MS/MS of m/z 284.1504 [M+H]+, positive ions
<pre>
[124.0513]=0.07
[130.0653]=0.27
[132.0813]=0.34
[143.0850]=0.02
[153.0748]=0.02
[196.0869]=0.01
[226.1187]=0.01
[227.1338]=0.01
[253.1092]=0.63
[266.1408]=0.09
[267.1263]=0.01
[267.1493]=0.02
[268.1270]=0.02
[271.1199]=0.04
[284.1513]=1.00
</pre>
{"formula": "C15H17N5O", "groups": "amide, secondary amine, benzene ring", "smiles": "CNC(=O)c1ccc(NCc2ccc3c(c2)CNC3)nn1", "instrument": "Bruker timsTOF Pro 2", "collision_energy": "20 eV", "ccs": "162.2"}
